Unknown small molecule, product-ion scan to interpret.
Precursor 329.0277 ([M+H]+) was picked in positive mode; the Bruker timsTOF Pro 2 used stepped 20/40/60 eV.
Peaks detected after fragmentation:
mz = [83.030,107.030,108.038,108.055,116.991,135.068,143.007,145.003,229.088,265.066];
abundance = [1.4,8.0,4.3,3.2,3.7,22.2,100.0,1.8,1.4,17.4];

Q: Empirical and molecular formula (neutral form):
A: C12H10ClFN4O2S
Q: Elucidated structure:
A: Cn1cc(C#N)c(NS(=O)(=O)Cc2ccc(Cl)c(F)c2)n1
